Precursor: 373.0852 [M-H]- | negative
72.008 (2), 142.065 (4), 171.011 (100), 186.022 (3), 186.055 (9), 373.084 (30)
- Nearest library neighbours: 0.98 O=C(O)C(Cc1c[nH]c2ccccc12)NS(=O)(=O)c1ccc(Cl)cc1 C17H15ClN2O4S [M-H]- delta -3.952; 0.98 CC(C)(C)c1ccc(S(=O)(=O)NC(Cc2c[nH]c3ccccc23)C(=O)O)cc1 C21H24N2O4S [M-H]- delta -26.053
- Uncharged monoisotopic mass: 374.0936
- Which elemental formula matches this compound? C18H18N2O5S
- Assigned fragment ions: 186.055 C11H8NO2-; 186.022 C7H8NO3S-; 171.011 C7H7O3S-; 142.065 C10H8N-
- Unsaturation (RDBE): 11
- Compound: N-[(4-methoxyphenyl)sulfonyl]tryptophan
- Write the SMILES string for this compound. COc1ccc(S(=O)(=O)NC(Cc2c[nH]c3ccccc23)C(=O)O)cc1
- Instrument: Orbitrap ID-X
- Which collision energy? 20% (normalized)
